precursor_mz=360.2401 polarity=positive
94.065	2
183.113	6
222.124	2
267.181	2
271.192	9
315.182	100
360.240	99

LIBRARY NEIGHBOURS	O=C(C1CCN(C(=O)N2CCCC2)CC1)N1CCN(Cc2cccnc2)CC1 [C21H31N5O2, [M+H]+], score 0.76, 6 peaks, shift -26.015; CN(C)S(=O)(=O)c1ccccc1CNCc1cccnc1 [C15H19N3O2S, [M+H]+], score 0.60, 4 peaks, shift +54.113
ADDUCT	[M+H]+
CANDIDATE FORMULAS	C11H31ClFN9O (+1.1 ppm), C10H31FN9O2P (+1.6 ppm), C19H29N5O2 (+1.9 ppm); 20 CHNOPSFCl formulas within 10 ppm
FORMULA	C19H29N5O2
FRAGMENTS	315.182 C17H23N4O2+; 271.192 C16H23N4+; 183.113 C9H15N2O2+
NEUTRAL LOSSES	C2H7N (dimethylamine or ethylamine) to 315.182
SMILES	CN(C)C(=O)N1CCC(C(=O)N2CCN(Cc3cccnc3)CC2)CC1
NAME	N,N-dimethyl-4-{4-[(pyridin-3-yl)methyl]piperazine-1-carbonyl}piperidine-1-carboxamide
INSTRUMENT	Bruker timsTOF Pro 2
COLLISION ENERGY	20 eV
CCS	180.4
